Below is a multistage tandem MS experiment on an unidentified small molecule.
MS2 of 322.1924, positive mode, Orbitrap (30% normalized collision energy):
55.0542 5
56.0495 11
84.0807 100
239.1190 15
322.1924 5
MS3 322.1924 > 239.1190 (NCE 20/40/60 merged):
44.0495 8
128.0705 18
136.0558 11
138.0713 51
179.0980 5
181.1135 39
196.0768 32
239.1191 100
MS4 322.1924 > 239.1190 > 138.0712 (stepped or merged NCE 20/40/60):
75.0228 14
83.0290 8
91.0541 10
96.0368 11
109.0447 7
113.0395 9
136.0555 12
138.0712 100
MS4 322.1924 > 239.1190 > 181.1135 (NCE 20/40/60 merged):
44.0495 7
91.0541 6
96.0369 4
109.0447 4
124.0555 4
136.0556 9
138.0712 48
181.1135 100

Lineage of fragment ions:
C17H25FN3O2+ -(C5H9N)-> C12H16FN2O2+ -(C4H7NO2)-> C8H9FN+
C17H25FN3O2+ -(C5H9N)-> C12H16FN2O2+ -(C2H2O2)-> C10H14FN2+
How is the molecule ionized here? [M+H]+
What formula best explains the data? C17H24FN3O2
Assigned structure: O=C(COC1CCNCC1)N1CCN(c2ccc(F)cc2)CC1
